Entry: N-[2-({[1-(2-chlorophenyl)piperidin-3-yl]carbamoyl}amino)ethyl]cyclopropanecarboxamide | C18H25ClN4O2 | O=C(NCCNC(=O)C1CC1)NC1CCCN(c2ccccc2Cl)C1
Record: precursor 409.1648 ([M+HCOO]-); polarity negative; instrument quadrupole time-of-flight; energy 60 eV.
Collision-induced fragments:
Major: 127.088 [C6H11N2O-]
Moderate: 83.052 [C5H7O-] / 125.072 [C6H9N2O-]
CCS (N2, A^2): 205.3
